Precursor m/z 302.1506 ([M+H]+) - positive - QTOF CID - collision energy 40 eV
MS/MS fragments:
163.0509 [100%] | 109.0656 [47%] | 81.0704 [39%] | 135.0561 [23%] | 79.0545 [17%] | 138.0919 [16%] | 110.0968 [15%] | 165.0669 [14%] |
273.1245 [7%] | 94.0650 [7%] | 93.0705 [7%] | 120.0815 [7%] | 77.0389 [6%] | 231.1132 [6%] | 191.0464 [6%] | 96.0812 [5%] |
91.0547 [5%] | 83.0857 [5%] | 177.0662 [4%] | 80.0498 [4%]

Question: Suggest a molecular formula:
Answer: C16H19N3O3
Question: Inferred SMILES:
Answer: O=C1COc2cc(NC(=O)C3CC34CCNCC4)ccc2N1
Question: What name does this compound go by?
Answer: N-(3-oxo-3,4-dihydro-2H-1,4-benzoxazin-7-yl)-6-azaspiro[2.5]octane-1-carboxamide
